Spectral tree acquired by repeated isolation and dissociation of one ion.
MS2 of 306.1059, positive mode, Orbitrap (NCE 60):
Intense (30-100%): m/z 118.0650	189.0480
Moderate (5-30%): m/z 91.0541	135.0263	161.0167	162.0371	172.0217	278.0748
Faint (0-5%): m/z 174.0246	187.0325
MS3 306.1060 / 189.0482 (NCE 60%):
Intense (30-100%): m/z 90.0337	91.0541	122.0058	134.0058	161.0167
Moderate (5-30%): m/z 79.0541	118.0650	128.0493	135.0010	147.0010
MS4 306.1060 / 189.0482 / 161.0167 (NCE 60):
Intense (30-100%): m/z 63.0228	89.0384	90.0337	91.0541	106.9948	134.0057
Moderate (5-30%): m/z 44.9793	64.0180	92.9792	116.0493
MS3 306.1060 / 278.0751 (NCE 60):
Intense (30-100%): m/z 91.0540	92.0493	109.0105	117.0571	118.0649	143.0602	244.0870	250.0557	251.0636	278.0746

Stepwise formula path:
C18H16N3S+, minus C8H7N gives C10H9N2S+, minus C2H4 gives C8H5N2S+
C18H16N3S+, minus C2H4 gives C16H12N3S+
Precursor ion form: [M+H]+
Top-ranked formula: C18H15N3S
What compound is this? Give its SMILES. N#Cc1c(N=Cc2c[nH]c3ccccc23)sc2c1CCCC2
